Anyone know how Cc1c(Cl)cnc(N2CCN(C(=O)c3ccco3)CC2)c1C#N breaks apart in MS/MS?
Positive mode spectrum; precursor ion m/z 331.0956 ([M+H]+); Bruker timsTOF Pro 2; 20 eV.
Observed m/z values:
MAJOR (>30%) | 331.0964 [C16H16ClN4O2+]; 95.0132 [C5H3O2+]
MODERATE (5-30%) | 138.0553 [C7H8NO2+]; 263.0702 [C12H12ClN4O+]; 288.0540 [C14H11ClN3O2+]; 194.0489 [C9H9ClN3+]; 235.0750
MINOR (<5%) | 221.0595; 164.0707 [C9H10NO2+]
